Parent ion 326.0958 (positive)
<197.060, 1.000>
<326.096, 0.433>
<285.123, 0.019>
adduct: [M+H]+
formula: C17H15N3O2S
fragments: 197.060 C13H9O2+
groups: amide; benzene ring
smiles: c1ccccc1Oc1ccc(C(=O)Nc2nnc(CC)s2)cc1
name: N-(5-ethyl-1,3,4-thiadiazol-2-yl)-4-phenoxybenzamide
instrument: Orbitrap ID-X
collision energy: 20% (normalized)
